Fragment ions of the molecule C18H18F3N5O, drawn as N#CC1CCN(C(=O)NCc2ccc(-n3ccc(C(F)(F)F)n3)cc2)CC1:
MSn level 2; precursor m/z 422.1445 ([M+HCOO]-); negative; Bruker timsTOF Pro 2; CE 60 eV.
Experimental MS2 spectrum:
ABUNDANT [>30%]: [211.0484]
LESS ABUNDANT [5-30%]: [135.0179 / 171.0549]
LOW ABUNDANCE [<5%]: [107.0600 / 107.0643 / 168.0566 / 236.0420]
CCS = 203.8
